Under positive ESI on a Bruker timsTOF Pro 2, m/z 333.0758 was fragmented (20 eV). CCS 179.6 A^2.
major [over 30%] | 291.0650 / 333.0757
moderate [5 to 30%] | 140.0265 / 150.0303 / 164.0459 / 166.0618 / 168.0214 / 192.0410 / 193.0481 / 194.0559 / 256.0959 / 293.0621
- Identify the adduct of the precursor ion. [M+H]+
- Give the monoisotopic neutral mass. 332.0676
- Deduce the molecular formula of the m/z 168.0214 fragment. C8H7ClNO+
- How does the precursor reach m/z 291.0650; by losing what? C2H2O
- Candidate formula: C15H13ClN4O3
- Total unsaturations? 11
- Groups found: amide; benzene ring; aryl chloride
- Propose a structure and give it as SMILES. Cc1cc(Cl)ccc1NC(=O)c1nn(C)c(=O)c2noc(C)c12
